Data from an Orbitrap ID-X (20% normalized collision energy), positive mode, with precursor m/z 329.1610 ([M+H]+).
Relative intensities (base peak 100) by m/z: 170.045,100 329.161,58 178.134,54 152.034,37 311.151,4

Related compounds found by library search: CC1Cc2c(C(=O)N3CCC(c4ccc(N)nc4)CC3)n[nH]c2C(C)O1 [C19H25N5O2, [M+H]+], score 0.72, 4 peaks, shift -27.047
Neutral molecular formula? C17H20N4O3
What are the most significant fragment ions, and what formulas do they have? 311.151 C17H19N4O2+; 178.134 C10H16N3+; 152.034 C7H6NO3+
Structure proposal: COc1cc[nH]c(=O)c1C(=O)Nc1cc(C2CC3CCC2C3)[nH]n1
